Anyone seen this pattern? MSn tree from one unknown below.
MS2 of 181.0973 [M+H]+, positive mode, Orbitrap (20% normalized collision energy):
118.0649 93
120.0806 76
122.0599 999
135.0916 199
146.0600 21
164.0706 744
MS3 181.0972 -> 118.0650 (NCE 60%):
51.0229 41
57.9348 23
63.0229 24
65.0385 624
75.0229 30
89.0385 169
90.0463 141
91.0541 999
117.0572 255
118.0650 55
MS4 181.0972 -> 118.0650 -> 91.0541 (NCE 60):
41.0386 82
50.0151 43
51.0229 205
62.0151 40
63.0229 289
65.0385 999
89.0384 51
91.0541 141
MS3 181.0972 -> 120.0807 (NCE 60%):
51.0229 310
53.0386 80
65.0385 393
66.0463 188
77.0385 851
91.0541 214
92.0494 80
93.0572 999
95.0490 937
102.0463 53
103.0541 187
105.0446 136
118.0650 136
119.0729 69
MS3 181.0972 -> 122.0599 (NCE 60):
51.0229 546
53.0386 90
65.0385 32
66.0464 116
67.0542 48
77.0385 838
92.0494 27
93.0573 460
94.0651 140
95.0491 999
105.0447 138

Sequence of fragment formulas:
C9H13N2O2+ -(CH5NO2)-> C8H8N+ -(CHN)-> C7H7+
C9H13N2O2+ -(CH3NO2)-> C8H10N+
C9H13N2O2+ -(C2H5NO)-> C7H8NO+
1. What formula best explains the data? C9H12N2O2
2. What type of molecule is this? Carboxylic acids and derivatives / Amino acids, peptides, and analogues
3. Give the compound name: 4-Amino-L-Phenylalanine
4. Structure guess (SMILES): Nc1ccc(CC(N)C(=O)O)cc1
5. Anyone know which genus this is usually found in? Vigna
